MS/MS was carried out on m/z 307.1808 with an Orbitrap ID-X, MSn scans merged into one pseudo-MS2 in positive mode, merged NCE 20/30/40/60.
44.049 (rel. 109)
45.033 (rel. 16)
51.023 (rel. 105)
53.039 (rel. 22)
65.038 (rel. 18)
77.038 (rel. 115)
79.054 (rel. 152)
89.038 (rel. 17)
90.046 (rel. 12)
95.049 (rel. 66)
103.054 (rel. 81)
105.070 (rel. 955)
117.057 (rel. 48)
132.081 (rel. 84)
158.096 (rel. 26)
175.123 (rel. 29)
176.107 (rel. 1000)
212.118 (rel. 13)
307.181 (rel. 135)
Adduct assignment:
[M+H]+
Mass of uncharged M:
306.1732
What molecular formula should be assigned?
C20H22N2O
Which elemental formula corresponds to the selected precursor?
C20H23N2O+
Annotation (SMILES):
Cc1cccc(CC(=O)NCCn2c(C)cc3ccccc32)c1
